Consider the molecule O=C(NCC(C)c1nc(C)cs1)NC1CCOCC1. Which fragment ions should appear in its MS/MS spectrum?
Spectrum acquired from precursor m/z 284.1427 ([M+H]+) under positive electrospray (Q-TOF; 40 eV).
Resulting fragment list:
large: 128.0539 [C6H10NS+] 140.0540 [C7H10NS+] 183.0597 [C8H11N2OS+]
medium: 112.0222 [C5H6NS+] 126.0383 [C6H8NS+] 127.0461 [C6H9NS+]
small: 113.0301 [C5H7NS+]
